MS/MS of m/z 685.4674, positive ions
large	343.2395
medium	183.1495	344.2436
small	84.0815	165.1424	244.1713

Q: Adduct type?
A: [2M+H]+
Q: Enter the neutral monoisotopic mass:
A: 342.2307
Q: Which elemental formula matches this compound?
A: C21H30N2O2
Q: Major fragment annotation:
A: 343.2395 C21H31N2O2+; 183.1495 C10H19N2O+
Q: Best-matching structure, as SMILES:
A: CCc1ccc(CCC(=O)N2CCC(N3CCCCC3=O)CC2)cc1
Q: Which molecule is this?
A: 1'-[3-(4-ethylphenyl)propanoyl]-[1,4'-bipiperidin]-2-one
Q: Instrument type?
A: Bruker timsTOF Pro 2
Q: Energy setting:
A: 40 eV
Q: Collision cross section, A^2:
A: 272.6
